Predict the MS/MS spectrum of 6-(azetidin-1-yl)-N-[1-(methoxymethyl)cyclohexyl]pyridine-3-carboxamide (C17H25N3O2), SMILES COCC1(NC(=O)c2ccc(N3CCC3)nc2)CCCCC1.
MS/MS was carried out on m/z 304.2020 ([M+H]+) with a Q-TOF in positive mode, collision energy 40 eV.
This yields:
{"mz": [121.0400, 133.0402, 135.0923, 150.0669, 161.0716, 178.0983, 276.1716, 304.2034],
 "intensity": [6, 8, 3, 100, 2, 26, 15, 7],
 "assignment": ["C6H5N2O+", "C7H5N2O+", "C8H11N2+", "C7H8N3O+", "C9H9N2O+", "C9H12N3O+", "C15H22N3O2+", "C17H26N3O2+"]}
